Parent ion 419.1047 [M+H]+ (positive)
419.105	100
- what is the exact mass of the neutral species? 418.0979
- State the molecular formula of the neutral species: C18H19ClN6O2S
- Which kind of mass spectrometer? Orbitrap ID-X
- Collision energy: NCE 20
